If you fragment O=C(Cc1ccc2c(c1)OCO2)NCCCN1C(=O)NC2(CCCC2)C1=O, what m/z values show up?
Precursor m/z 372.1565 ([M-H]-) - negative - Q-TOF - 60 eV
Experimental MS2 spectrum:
153.0665 100 | 210.1248 58 | 107.0502 56 | 133.0303 44 | 167.1183 26 | 106.0429 21 | 93.0342 18 | 181.0874 11
CCS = 191.9
